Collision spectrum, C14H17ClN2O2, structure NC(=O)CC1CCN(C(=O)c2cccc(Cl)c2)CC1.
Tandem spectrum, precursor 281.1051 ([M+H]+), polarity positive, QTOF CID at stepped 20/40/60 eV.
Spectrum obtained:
Major [above 30% of base peak]: 138.995 [C7H4ClO+]; 111.000 [C6H4Cl+] | Moderate [5-30%]: 281.105 [C14H18ClN2O2+]; 264.079 [C14H15ClNO2+]; 75.023 [C6H3+]; 125.108 [C7H13N2+] | Minor [below 5%]: 74.015 [C6H2+]; 220.054 [C12H11ClNO+]; 82.065 [C5H8N+]
Ion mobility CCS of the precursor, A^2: 164.3
